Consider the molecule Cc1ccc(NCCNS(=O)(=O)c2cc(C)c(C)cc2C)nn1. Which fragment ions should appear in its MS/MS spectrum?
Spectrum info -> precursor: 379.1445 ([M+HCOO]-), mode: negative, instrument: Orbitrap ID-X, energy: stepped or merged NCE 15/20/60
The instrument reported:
dominant, 30-100% | 333.1390 198.0583
intermediate, 5-30% | 108.0560
minor, 0-5% | 134.0966 79.9805
